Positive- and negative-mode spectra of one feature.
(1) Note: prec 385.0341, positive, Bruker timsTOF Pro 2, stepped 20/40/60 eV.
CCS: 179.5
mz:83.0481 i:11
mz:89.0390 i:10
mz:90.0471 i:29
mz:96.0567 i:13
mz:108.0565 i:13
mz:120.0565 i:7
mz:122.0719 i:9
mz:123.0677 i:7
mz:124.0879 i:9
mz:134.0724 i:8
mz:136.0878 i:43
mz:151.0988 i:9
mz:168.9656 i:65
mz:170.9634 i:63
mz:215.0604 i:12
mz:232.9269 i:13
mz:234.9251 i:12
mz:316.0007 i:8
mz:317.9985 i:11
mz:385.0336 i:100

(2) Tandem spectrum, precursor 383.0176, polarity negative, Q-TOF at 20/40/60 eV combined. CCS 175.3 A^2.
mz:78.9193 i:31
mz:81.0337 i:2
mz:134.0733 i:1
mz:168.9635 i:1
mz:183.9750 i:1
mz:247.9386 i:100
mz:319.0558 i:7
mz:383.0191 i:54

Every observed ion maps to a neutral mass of 384.0268 from 385.0341 as [M+H]+, 384.0249 from 383.0176 as [M-H]-.
{"formula": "C14H17BrN4O2S", "fragments": "from the [M-H]- precursor, 247.9386 C7H7BrNO2S-; 78.9193 Br-", "smiles": "Cc1cc(Br)ccc1S(=O)(=O)N1CCCCC1c1nc[nH]n1"}
